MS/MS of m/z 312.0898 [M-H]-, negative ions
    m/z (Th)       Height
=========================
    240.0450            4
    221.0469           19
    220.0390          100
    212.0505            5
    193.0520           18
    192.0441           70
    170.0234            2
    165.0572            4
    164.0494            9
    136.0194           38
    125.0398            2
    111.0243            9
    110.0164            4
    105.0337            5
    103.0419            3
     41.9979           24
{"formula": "C15H12FN5O2", "smiles": "COc1ccc(C(=O)Nc2cccc(-c3nn[nH]n3)c2)c(F)c1", "instrument": "Orbitrap ID-X", "collision_energy": "NCE 60%"}
